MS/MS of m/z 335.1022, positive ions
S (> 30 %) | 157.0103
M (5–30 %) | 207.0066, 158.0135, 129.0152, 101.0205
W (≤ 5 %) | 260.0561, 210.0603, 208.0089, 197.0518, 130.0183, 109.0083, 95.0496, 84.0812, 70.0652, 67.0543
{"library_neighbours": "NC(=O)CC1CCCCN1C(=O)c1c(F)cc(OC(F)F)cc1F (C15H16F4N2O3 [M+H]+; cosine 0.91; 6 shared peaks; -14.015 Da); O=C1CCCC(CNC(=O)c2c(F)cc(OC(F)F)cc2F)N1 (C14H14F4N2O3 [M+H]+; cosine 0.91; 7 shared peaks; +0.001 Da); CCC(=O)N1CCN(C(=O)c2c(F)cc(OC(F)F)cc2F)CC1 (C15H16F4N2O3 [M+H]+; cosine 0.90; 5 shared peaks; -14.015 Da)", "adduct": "[M+H]+", "neutral_mass": "334.0941", "formula": "C14H14F4N2O3", "fragments": "207.0066 C8H3F4O2+, 129.0152 C6H3F2O+", "smiles": "O=C1CCCC(CNC(=O)c2c(F)ccc(OC(F)F)c2F)N1", "name": "3-(difluoromethoxy)-2,6-difluoro-N-{[(2R)-6-oxopiperidin-2-yl]methyl}benzamide", "instrument": "Bruker timsTOF Pro 2", "collision_energy": "60 eV", "ccs": "173.8"}
